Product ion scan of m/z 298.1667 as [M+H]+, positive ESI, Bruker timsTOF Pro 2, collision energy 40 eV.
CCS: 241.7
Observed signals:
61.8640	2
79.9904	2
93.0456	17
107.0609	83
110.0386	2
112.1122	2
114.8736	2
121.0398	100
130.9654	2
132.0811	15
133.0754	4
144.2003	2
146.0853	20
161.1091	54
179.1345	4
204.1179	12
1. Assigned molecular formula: C16H19N5O
2. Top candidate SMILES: O=C(Nc1cccnc1)NC1CCN(c2ccccn2)CC1
